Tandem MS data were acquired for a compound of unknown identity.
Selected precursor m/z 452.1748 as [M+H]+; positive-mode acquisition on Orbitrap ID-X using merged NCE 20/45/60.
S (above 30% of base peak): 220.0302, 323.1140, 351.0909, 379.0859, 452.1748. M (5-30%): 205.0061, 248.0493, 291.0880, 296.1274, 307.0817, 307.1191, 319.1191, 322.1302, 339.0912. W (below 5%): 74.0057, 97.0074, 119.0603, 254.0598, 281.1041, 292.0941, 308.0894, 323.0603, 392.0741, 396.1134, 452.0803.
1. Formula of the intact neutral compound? C23H25N5O3S
2. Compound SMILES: c1(OC)cc2c(cc1OC)nc(SCC(=O)NC(C)CC)n1nc(-c3ccccc3)nc21
